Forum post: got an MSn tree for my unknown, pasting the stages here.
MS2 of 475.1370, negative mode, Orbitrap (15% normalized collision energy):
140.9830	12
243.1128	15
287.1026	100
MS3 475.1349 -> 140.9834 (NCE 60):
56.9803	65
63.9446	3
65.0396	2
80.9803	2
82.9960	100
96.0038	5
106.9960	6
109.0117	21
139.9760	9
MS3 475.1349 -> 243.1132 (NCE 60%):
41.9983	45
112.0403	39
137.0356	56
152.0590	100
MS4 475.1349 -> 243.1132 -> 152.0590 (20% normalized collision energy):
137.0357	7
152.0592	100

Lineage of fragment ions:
C23H27N2O5S2- -(C17H22N2O5)-> C6H5S2-
C23H27N2O5S2- -(C9H12O3S2)-> C14H15N2O2-
ADDUCT	[M-H]-
FORMULA	C23H28N2O5S2
SMILES	c1ccc(CCC(NC2CSC(c3cccs3)CN(CC(=O)O)C2=O)C(=O)OCC)cc1
NAME	Temocapril
